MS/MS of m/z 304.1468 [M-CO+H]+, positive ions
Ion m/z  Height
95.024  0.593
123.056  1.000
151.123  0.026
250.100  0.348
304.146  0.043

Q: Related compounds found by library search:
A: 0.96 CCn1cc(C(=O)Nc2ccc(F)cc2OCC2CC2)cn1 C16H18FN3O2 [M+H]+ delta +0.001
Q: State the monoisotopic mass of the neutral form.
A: 331.1354
Q: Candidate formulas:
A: C9H25N5O4S2 (-1.1 ppm), C17H21N3O2S (-3.0 ppm), C12H18F5N3O2 (+7.6 ppm), C15H18ClN7 (+9.7 ppm); 55 CHNOPSFCl formulas within 10 ppm
Q: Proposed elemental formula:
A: C17H21N3O2S
Q: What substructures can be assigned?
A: amide; tertiary amine; pyridine; thiophene
Q: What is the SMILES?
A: n1(C)ccc(C(=O)N2CCCN(Cc3cccs3)CC2)cc1=O
Q: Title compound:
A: 1-methyl-4-{4-[(thiophen-2-yl)methyl]-1,4-diazepane-1-carbonyl}-1,2-dihydropyridin-2-one
Q: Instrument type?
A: Bruker timsTOF Pro 2
Q: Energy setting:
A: 20/40/60 eV combined
Q: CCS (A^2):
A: 171.2
